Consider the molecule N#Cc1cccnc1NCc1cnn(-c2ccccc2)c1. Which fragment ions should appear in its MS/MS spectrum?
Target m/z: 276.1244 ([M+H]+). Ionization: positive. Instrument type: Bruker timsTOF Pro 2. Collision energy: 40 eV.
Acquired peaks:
<mz>77.0396 78.0346 91.0550 103.0297 103.0550 104.0500 105.0452 117.0579 118.0643 120.0561 128.0501 130.0658 132.0563 140.0502 142.0531 145.0767 155.0613 157.0765</mz>
<abundance>18 7 3 8 10 14 20 16 15 3 36 37 43 7 10 48 5 100</abundance>
<ann>"C6H5+" "C5H4N+" "" "C6H3N2+" "" "" "C6H5N2+" "" "" "C6H6N3+" "C9H6N+" "" "C7H6N3+" "C10H6N+" "C9H6N2+" "C9H9N2+" "C10H7N2+" "C10H9N2+"</ann>
CCS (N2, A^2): 171.1
